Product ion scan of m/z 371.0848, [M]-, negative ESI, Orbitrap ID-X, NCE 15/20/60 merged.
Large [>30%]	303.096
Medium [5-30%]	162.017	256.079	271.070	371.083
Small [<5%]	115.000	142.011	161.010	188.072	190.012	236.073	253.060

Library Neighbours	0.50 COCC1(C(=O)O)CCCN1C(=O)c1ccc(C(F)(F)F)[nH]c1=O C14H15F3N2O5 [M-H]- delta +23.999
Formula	C16H16ClF2N3O3
Fragments	303.096 C16H13F2N2O2-
Smiles	COc1ncc(Cl)c(N2CCOC(c3ccc(OC(F)F)cc3)C2)n1
